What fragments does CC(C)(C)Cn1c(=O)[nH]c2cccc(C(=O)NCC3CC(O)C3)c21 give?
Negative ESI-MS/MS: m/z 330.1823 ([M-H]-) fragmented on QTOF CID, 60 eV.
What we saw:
(272.105,0.05)
(244.110,0.12)
(228.078,0.13)
(203.119,0.07)
(202.063,0.18)
(200.083,0.15)
(188.047,0.54)
(187.086,0.05)
(186.030,0.08)
(160.053,0.26)
(158.039,0.04)
(145.041,0.28)
(142.040,0.07)
(133.040,0.59)
(132.033,1.00)
(117.045,0.44)
Ion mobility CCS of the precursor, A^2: 185.1
